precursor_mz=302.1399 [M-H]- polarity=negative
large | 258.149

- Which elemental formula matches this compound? C17H21NO4
- What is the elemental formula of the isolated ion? C17H20NO4-
- Losses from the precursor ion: CO2 (carbon dioxide) to 258.149
- How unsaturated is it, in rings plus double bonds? 8
- Translate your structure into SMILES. COc1cc(CNC(=O)C2C3CCCCC32)ccc1C(=O)O
- Chemical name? 4-[({bicyclo[4.1.0]heptan-7-yl}formamido)methyl]-2-methoxybenzoic acid
- Which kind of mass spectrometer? Bruker timsTOF Pro 2
- CE: 20 eV
- CCS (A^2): 184.9
